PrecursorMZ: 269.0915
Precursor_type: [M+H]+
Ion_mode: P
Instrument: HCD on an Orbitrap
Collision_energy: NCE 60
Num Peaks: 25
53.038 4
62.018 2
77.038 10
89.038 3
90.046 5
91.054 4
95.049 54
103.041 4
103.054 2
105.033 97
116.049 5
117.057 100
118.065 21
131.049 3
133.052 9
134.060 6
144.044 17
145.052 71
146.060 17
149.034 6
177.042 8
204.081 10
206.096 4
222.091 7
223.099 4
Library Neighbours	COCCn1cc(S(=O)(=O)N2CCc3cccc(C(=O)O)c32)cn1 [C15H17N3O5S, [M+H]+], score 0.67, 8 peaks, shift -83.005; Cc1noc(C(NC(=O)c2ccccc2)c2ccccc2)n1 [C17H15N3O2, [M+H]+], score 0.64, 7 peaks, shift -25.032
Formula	C15H12N2O3
Fragments	145.052 C9H7NO+; 117.057 C8H7N+; 105.033 C7H5O+
Diagnostic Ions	105.033 = benzoyl, 77.038 = phenyl
Groups	ketone, aniline nitrogen, nitro, benzene ring
Smiles	O=C(C=CNc1cccc([N+](=O)[O-])c1)c1ccccc1
